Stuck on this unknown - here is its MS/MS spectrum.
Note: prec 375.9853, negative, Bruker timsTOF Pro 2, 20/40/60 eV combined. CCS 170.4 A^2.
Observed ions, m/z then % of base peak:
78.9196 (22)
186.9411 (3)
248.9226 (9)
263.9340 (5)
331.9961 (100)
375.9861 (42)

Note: [M-H]- assumed; M = 375.9853 + 1.0073 = 376.9926 Da.
Elemental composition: C13H16BrNO5S, -1.8 ppm, RDBE 6.
Breaking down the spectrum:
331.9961 C12H15BrNO3S-, loss of carbon dioxide (CO2)
263.9340 C7H7BrNO3S-, loss of C6H8O2
248.9226 C7H6BrO3S-, loss of C6H9NO2
78.9196 Br-, loss of C13H15NO5S; bromide
Cleavage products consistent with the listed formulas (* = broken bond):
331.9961 *C1CCCN(S(=O)(=O)c2cc(Br)cc(OC)c2)C1
263.9340 *N(*)S(=O)(=O)c1cc(Br)cc(OC)c1
248.9226 *S(=O)(=O)c1cc(Br)cc(OC)c1
The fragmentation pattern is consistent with COc1cc(Br)cc(S(=O)(=O)N2CCCC(C(=O)O)C2)c1, formula C13H16BrNO5S.
